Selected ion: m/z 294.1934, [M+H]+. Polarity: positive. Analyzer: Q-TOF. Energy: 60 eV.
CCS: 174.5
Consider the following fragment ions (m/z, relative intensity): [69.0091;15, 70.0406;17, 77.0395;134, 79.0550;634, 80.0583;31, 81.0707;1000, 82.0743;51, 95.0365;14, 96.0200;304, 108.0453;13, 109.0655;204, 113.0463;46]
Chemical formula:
C14H23N5O2
State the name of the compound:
1-tert-butyl-N-(2-carbamoylcyclohexyl)-1H-1,2,4-triazole-3-carboxamide
Predicted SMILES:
CC(C)(C)n1cnc(C(=O)NC2CCCCC2C(N)=O)n1
